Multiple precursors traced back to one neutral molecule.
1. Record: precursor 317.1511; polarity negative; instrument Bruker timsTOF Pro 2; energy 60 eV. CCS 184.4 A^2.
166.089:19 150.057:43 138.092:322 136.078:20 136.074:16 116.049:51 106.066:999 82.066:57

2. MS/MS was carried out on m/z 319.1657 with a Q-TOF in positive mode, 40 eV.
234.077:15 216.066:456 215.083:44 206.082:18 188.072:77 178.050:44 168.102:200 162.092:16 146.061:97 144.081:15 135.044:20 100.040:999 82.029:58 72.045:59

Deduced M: 318.1584 from 317.1511 as [M-H]-; 318.1584 from 319.1657 as [M+H]+.
1. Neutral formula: C17H22N2O4
2. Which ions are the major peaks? from the [M-H]- precursor, 150.057 C8H8NO2-; 138.092 C8H12NO-; 116.049 C8H6N-; 106.066 C7H8N-; 82.066 C5H8N-
3. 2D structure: Cc1ccc(C(=O)O)cc1NC(=O)CCC(=O)NC1CCCC1
4. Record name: 3-[3-(cyclopentylcarbamoyl)propanamido]-4-methylbenzoic acid
